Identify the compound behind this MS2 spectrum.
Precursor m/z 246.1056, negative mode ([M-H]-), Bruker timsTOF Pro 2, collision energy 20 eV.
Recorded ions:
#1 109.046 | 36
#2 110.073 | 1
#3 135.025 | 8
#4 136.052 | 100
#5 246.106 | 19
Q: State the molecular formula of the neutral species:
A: C13H14FN3O
Q: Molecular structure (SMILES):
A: Cc1n[nH]c(NC(=O)Cc2cccc(F)c2)c1C
